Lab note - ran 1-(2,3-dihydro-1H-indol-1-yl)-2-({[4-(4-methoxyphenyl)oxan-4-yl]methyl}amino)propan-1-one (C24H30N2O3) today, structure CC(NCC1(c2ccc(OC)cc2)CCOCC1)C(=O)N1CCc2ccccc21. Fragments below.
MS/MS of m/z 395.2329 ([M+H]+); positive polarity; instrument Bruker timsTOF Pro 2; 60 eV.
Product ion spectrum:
Intense (above 30% of base peak) | 121.065 [C8H9O+] 144.057 [C10H8O+]
Moderate (5-30%) | 77.039 [C6H5+] 91.055 [C7H7+] 115.055 [C9H7+] 116.062 [C9H8+] 120.081 [C8H10N+] 127.055 [C10H7+] 128.062 [C10H8+] 129.070 [C10H9+] 131.050 [C9H7O+] 146.073 [C10H10O+] 157.065 [C11H9O+] 158.073 [C11H10O+] 159.081 [C11H11O+] 161.096 [C11H13O+] 172.089 [C12H12O+] 187.112 [C13H15O+]
Faint (below 5%) | 103.055 [C8H7+] 143.050 [C10H7O+]
